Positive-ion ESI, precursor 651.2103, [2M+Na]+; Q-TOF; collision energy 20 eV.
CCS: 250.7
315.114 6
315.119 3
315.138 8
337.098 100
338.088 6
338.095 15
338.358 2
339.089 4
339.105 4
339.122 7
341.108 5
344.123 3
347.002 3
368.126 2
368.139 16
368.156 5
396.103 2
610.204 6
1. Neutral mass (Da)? 314.1089
2. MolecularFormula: C17H18N2O2S
3. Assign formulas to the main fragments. 337.098 C17H18N2NaO2S+
4. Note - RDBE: 10
